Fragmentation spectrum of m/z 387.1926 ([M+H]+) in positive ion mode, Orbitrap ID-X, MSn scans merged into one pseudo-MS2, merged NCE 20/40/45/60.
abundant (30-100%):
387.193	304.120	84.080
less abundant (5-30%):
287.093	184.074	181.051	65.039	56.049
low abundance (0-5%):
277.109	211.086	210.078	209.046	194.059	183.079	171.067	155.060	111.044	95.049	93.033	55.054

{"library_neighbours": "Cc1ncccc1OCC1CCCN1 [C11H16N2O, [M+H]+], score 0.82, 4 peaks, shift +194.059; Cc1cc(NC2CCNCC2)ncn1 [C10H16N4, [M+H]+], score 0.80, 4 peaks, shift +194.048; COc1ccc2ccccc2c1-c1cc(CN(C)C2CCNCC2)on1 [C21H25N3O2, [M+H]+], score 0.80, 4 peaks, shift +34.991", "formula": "C22H22N6O", "fragments": "304.120 C17H14N5O+; 287.093 C17H11N4O+; 209.046 C11H5N4O+; 181.051 C10H5N4+; 84.080 C5H10N+; 65.039 C5H5+; 56.049 C3H6N+", "class": "Diphenylethers", "smiles": "C1CCNCC1n1nc(-c2ccc(Oc3ccccc3)cc2)c2c(N)ncnc21", "name": "Btk inhibitor 1"}
